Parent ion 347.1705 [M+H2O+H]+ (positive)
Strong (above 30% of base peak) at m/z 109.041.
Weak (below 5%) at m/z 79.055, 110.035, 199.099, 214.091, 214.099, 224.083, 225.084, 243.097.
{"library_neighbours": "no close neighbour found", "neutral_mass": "328.1535", "formula": "C17H20N4O3", "fragments": "214.099 C12H12N3O+; 110.035 C4H4N3O+; 109.041 C5H5N2O+", "smiles": "O1CCN(C(=O)c2cccc(NC(=O)c3ccn(C)n3)c2C)CC1", "name": "1-methyl-N-[2-methyl-3-(morpholine-4-carbonyl)phenyl]-1H-pyrazole-3-carboxamide", "instrument": "Bruker timsTOF Pro 2", "collision_energy": "40 eV"}
